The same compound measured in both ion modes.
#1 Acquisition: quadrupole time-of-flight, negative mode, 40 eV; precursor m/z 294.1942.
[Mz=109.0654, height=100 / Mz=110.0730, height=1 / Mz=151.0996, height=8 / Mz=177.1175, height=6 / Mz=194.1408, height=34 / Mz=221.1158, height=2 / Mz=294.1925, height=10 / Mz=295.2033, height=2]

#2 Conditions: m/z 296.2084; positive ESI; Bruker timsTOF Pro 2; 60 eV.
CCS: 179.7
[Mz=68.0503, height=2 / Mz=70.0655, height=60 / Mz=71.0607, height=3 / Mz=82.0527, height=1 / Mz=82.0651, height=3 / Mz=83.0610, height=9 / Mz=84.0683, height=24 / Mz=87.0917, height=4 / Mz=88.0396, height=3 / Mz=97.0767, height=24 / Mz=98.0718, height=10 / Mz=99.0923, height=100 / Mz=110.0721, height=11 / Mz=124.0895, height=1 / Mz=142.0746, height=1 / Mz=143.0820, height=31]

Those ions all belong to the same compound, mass 295.2015 from 294.1942 as [M-H]-, 295.2011 from 296.2084 as [M+H]+.
1. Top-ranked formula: C14H25N5O2
2. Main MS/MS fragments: from the [M+H]+ precursor, 143.0820 C6H11N2O2+; 99.0923 C5H11N2+; 97.0767 C5H9N2+; 84.0683 C4H8N2+; 70.0655 C4H8N+
3. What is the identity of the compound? 2-methylpropyl 4-[(5-ethyl-1H-1,2,4-triazol-3-yl)methyl]piperazine-1-carboxylate
4. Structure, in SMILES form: CCc1nc(CN2CCN(C(=O)OCC(C)C)CC2)n[nH]1
